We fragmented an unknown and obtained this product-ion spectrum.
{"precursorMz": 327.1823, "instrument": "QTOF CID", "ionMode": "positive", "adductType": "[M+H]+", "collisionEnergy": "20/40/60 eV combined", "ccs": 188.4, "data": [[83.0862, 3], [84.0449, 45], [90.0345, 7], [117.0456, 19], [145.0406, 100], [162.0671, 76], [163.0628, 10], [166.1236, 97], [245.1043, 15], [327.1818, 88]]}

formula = C18H22N4O2
groups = amide; lactam; pyridine; imidazole
smiles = O=C(NC1CC(=O)N(C2CCCCC2)C1)c1cn2ccccc2n1
